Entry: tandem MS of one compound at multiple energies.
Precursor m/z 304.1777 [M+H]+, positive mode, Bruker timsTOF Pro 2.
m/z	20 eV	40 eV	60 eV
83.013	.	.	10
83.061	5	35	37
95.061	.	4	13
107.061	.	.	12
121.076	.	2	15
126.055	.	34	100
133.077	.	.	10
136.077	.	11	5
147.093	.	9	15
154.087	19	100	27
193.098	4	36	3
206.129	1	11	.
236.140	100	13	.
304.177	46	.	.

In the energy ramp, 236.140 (C12H18N3O2+) starts as the base peak and 126.055 (C6H8NO2+) ends as it.
{"fragments": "236.140 C12H18N3O2+, 206.129 C11H16N3O+, 193.098 C10H13N2O2+, 154.087 C8H12NO2+, 147.093 C9H11N2+, 136.077 C8H10NO+, 133.077 C8H9N2+, 126.055 C6H8NO2+", "formula": "C15H21N5O2", "smiles": "Cn1ccnc1C1OCCCC1C(=O)NCCn1ccnc1", "name": "(2R,3R)-N-[2-(1H-imidazol-1-yl)ethyl]-2-(1-methyl-1H-imidazol-2-yl)oxane-3-carboxamide"}
